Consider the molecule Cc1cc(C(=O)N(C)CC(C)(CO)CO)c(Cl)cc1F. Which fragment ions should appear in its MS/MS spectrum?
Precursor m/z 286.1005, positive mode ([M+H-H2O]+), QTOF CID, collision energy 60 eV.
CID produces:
83.0290 7
107.0301 45 C7H4F+
108.0376 27 C7H5F+
116.9910 14
123.0004 2
143.0065 100 C7H5ClF+
171.0013 53 C8H5ClFO+
